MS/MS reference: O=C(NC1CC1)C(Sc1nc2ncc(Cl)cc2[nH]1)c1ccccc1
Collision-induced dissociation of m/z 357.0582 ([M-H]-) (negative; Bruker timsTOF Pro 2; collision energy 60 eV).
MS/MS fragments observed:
strong (>30%): 182.9664 166.0054
medium (5-30%): 152.0021 [C6H3ClN3-] 116.0256 [C6H2N3-] 124.9908 228.0329 272.0063 [C13H7ClN3S-]
weak (<5%): 270.9973 240.0332 150.9939 167.9983
CCS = 184.0
